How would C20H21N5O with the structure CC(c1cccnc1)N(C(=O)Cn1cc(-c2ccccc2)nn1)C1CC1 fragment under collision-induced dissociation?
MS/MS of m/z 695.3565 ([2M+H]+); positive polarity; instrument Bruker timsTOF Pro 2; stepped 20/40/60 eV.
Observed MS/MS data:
strong (>30%): 348.182 [C20H22N5O+]
medium (5-30%): 106.065 [C7H8N+] 243.125 [C13H15N4O+]
weak (<5%): 98.059 [C5H8NO+] 215.119
